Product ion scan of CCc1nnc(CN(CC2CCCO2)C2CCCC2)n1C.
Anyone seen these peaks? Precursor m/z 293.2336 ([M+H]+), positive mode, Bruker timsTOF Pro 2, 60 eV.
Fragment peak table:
strong (>30%): 70.066 [C4H8N+] 83.050 [C5H7O+] 96.081 [C6H10N+] 114.092 [C6H12NO+]
medium (5-30%): 85.065 [C5H9O+] 86.061 94.066 [C6H8N+] 182.155 [C11H20NO+]
